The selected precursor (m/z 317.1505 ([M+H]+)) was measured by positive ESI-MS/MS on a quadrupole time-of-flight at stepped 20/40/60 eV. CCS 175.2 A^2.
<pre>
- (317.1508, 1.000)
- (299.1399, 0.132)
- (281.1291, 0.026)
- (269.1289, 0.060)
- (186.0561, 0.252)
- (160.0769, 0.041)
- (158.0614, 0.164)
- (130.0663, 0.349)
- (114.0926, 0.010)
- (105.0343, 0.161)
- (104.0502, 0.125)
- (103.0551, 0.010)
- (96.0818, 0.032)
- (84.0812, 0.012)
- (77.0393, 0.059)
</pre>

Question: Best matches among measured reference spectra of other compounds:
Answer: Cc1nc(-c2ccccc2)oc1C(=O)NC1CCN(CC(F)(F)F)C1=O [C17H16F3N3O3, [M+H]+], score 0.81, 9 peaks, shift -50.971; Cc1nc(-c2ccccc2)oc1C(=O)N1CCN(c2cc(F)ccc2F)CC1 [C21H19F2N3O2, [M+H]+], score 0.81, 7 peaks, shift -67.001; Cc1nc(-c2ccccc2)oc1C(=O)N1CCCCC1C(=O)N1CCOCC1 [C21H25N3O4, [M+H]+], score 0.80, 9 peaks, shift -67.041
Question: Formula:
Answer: C17H20N2O4
Question: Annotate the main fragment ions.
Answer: 299.1399 C17H19N2O3+; 186.0561 C11H8NO2+; 158.0614 C10H8NO+; 130.0663 C9H8N+; 104.0502 C7H6N+
Question: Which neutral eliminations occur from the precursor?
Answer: H2O (water) to 299.1399
Question: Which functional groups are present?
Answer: amide, alcohol, benzene ring, piperidine
Question: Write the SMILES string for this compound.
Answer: c1ccccc1-c1nc(C)c(C(=O)N2CCCC(O)(CO)C2)o1
Question: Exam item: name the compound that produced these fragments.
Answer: 3-(hydroxymethyl)-1-(4-methyl-2-phenyl-1,3-oxazole-5-carbonyl)piperidin-3-ol
